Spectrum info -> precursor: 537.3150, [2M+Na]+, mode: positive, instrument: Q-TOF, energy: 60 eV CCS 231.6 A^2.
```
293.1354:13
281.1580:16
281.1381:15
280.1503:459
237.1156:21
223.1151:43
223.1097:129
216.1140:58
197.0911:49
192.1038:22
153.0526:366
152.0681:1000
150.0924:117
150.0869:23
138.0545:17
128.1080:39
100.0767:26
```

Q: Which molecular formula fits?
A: C13H23NO4
Q: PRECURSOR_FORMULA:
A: C26H46N2NaO8+
Q: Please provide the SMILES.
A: CC(C)(NC(=O)COCC1CC1)C(C)(C)C(=O)O
